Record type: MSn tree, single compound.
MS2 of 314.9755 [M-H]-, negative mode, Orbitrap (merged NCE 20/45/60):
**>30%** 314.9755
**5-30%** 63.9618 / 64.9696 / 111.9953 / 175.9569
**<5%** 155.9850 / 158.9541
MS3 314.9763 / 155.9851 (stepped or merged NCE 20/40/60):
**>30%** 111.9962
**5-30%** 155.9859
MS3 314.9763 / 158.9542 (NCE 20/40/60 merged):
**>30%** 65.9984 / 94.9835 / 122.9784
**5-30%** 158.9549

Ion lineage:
C12H9Cl2N2O2S-, minus C7H7ClNO gives C5H2ClNOS-
Formula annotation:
C12H10Cl2N2O2S
Resolved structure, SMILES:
O=S(=O)(NCc1ccc(Cl)cc1)c1ccc(Cl)nc1
